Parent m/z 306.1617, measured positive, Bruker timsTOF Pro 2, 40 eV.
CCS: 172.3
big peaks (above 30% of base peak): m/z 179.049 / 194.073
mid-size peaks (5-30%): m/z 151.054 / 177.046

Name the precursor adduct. [M+H]+
Molecular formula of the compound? C16H20FN3O2
Assign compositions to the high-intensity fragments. 194.073 C9H9FN3O+; 177.046 C9H6FN2O+
What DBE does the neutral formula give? 8
Connectivity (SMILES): CCCC1(Nc2ncnc3c(F)c(OC)ccc23)CCOC1
